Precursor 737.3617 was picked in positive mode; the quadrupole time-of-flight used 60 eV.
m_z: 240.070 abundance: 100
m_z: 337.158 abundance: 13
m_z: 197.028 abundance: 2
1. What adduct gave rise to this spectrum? [2M+H]+
2. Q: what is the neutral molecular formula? C18H28N2O4S
3. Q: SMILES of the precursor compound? c1c(C(=O)NCC(C)(OC)C2CC2)cc(S(=O)(=O)N(C)C)c(C)c1C
